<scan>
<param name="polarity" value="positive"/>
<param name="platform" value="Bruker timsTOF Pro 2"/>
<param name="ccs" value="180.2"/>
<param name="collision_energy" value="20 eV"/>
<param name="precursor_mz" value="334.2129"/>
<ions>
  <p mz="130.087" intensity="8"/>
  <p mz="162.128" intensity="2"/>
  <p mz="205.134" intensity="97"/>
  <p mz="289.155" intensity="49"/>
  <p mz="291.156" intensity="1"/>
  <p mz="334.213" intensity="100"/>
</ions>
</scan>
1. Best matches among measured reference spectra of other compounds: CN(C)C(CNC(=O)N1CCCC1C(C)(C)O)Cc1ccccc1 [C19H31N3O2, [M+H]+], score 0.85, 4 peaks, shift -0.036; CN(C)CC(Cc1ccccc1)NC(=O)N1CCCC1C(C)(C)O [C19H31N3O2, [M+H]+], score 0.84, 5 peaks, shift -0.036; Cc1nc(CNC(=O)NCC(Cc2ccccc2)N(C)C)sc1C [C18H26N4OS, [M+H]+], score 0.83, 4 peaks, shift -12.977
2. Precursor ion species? [M+H]+
3. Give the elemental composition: C18H27N3O3
4. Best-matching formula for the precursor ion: C18H28N3O3+
5. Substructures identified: carboxylic acid; tertiary amine; urea; benzene ring; piperidine
6. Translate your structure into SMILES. CN(C)CC(Cc1ccccc1)NC(=O)N1CCCC(C(=O)O)C1
7. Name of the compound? (3R)-1-{[1-(dimethylamino)-3-phenylpropan-2-yl]carbamoyl}piperidine-3-carboxylic acid
